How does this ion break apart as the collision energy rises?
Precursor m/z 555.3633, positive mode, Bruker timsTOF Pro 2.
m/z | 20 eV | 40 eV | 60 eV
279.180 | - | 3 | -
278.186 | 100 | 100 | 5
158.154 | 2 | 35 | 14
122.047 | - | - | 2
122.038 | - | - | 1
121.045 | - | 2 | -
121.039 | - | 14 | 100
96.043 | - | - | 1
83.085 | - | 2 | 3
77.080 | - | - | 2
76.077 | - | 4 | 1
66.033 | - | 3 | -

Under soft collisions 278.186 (C15H24N3O2+) leads; under hard collisions 121.039 (C6H5N2O+) leads.
1. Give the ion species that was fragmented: [2M+H]+
2. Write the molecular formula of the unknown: C15H23N3O2
3. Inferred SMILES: COCCN(C(=O)Nc1cccnc1)C1CCCC1C
4. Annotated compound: 3-(2-methoxyethyl)-3-(2-methylcyclopentyl)-1-(pyridin-3-yl)urea
